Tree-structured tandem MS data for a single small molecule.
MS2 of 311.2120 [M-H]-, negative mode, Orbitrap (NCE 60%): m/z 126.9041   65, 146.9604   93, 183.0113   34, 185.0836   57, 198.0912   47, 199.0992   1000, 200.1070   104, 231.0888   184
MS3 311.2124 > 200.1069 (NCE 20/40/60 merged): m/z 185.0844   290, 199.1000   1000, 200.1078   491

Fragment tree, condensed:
C20H27N2O- -(C7H13N)-> C13H14NO-
Molecular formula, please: C20H28N2O. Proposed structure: Cc1[nH]c2ccc(CC)cc2c(=O)c1CN1CCCCC1CC.
